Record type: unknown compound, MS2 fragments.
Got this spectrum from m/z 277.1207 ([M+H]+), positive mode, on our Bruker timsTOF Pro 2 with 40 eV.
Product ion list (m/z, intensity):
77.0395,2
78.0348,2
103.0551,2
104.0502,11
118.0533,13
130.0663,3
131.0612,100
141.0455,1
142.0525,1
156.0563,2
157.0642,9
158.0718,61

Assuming [M+H]+, subtracting the adduct gives 277.1207 - 1.0073 = 276.1134 Da for the neutral.
Even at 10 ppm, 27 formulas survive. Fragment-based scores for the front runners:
C14H17ClN4 -2.7 ppm, 100%
C15H12N6 +3.9 ppm, 100%
C12H16N6S -8.3 ppm, 100%
Rather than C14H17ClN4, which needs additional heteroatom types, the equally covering C15H12N6 is selected (+3.9 ppm, RDBE 13).
Explaining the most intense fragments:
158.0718 C9H8N3+, loss of C6H5N3
157.0642 C9H7N3+, loss of C6H6N3
Annotation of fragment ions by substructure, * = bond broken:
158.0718 *Cc1cccnc1-n1cccn1
157.0642 *Cc1cccnc1-n1cccn1
Assigned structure N#Cc1ccc(NCc2cccnc2-n2cccn2)nc1; molecular formula C15H12N6.
